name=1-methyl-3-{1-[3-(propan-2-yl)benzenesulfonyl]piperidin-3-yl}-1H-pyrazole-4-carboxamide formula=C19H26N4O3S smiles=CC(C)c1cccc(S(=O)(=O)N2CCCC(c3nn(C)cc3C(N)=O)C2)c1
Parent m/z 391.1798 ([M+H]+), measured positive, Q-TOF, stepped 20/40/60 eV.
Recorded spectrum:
strong (>30%): 374.154 [C19H24N3O3S+] 191.106
medium (5-30%): 91.055 [C7H7+] 119.086 [C9H11+] 391.181 [C19H27N4O3S+] 176.083 [C9H10N3O+] 190.098 [C10H12N3O+] 133.077 [C8H9N2+]
weak (<5%): 147.092 [C9H11N2+] 148.089 134.077 162.076
